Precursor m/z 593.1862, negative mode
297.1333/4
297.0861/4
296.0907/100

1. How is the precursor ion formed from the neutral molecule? [2M-H]-
2. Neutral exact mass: 297.0974
3. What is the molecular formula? C13H11N7O2
4. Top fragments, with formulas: 296.0907 C13H10N7O2-
5. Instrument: Bruker timsTOF Pro 2
6. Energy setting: 20 eV
7. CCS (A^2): 241.9
